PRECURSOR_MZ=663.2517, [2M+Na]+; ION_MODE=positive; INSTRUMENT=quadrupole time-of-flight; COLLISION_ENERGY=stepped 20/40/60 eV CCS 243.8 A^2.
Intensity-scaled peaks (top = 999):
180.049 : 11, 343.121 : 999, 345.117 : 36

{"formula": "C15H20N4O2S", "precursor_ion": "C30H40N8NaO4S2+", "rdbe": "8"}
